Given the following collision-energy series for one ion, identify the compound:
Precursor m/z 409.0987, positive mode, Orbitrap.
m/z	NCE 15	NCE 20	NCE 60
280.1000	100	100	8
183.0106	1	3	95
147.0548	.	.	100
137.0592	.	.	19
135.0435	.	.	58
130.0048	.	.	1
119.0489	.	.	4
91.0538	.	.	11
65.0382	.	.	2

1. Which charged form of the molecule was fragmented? [M+H]+
2. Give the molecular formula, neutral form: C19H21ClN2O4S
3. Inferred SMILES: O=S(=O)(c1ccc2c(c1)CCO2)N1CCC(COc2ccncc2Cl)CC1
